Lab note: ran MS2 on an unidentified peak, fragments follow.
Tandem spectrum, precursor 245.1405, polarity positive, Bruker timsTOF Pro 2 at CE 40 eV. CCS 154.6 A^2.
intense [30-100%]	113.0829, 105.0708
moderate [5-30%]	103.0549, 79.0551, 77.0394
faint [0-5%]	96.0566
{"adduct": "[M+H]+", "neutral_mass": "244.1324", "precursor_ion": "C13H17N4O+", "fragments": "113.0829 C4H9N4+, 105.0708 C8H9+, 103.0549 C8H7+, 79.0551 C6H7+, 77.0394 C6H5+", "diagnostic_ions": "77.0394 = phenyl", "formula": "C13H16N4O", "rdbe": "8", "groups": "amide, benzene ring", "smiles": "c1(NC(=O)C(C)c2ccccc2)nnc(C)n1C", "name": "N-(4,5-dimethyl-4H-1,2,4-triazol-3-yl)-2-phenylpropanamide"}
